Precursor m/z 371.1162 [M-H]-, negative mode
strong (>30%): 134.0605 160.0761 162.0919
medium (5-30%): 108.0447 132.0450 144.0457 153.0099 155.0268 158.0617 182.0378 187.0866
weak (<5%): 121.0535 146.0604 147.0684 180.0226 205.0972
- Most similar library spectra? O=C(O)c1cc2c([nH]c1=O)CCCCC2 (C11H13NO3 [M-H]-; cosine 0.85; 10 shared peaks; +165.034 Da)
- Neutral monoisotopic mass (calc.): 372.1241
- So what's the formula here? C20H21ClN2O3
- Give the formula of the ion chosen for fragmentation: C20H20ClN2O3-
- Which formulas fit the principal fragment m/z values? 187.0866 C11H11N2O-; 162.0919 C10H12NO-; 160.0761 C10H10NO-; 134.0605 C8H8NO-; 132.0450 C8H6NO-
- What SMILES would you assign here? O=C(NCc1cc(Cl)cc2c1OCC2)c1cc2c([nH]c1=O)CCCCC2
- Instrument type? Bruker timsTOF Pro 2
- Collision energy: 60 eV
- CCS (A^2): 210.2
